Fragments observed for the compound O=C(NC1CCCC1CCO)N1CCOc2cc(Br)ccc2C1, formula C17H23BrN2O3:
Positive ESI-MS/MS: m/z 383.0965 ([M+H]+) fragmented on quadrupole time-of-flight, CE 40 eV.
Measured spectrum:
175.0634 999
133.0652 751
228.0025 464
87.0552 258
132.0571 231
95.0856 230
253.9812 160
184.9601 112
212.9743 78
CCS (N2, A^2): 179.6
